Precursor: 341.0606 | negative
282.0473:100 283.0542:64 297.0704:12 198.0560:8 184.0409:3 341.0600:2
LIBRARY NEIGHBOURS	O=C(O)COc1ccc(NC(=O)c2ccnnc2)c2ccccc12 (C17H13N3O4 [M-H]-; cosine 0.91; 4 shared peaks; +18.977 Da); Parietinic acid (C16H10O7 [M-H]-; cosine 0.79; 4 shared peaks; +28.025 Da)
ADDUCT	[M-H]-
NEUTRAL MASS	342.0674
FORMULA	C17H14N2O4S
NEUTRAL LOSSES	CO2 (carbon dioxide) to 297.0704
SMILES	Cc1ncsc1C(=O)Nc1ccc(OCC(=O)O)c2ccccc12
NAME	2-{[4-(4-methyl-1,3-thiazole-5-amido)naphthalen-1-yl]oxy}acetic acid
INSTRUMENT	Bruker timsTOF Pro 2
COLLISION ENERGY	20 eV
CCS	180.7
